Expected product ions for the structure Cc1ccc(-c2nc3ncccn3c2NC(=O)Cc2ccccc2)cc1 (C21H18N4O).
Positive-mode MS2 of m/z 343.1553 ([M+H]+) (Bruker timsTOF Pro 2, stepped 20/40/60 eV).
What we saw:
79.0291 [8], 80.0369 [9], 91.0544 [51] C7H7+, 106.0405 [6], 130.0656 [6], 145.0767 [5], 198.1033 [29], 224.1059 [12], 225.1138 [16] C13H13N4+, 343.1560 [100] C21H19N4O+
